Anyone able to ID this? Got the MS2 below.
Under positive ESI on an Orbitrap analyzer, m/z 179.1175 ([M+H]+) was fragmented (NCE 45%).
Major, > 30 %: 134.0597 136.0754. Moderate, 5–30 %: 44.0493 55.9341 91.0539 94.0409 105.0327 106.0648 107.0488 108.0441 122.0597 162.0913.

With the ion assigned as [M+H]+, the free molecule has mass 179.1175 - 1.0073 = 178.1102.
Only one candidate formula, C10H14N2O, falls inside +/-5 ppm (-2.2 ppm; RDBE 5).
Reading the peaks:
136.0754 C8H10NO+, loss of C2H5N
134.0597 C8H8NO+, loss of C2H7N
122.0597 C7H8NO+, loss of C3H7N
108.0441 C6H6NO+, loss of C4H9N
106.0648 C7H8N+, loss of C3H7NO
94.0409 C6H6O+, loss of C4H9N2
44.0493 C2H6N+, loss of C8H9NO
Substructures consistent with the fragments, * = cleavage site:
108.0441 *N(*)c1ccc(O)cc1
94.0409 *c1ccc(O)cc1
Identification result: 1-(4-Hydroxyphenyl)piperazine (C10H14N2O) with SMILES Oc1ccc(N2CCNCC2)cc1.
